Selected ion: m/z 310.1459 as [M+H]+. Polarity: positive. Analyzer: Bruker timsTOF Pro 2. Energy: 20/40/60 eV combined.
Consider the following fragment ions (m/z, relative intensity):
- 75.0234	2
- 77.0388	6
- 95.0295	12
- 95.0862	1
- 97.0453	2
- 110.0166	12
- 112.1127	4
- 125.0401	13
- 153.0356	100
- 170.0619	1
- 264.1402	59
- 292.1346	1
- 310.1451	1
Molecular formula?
C16H20FNO4
Output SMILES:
COc1cccc(C(=O)NC2(C(=O)O)CCC(C)CC2)c1F
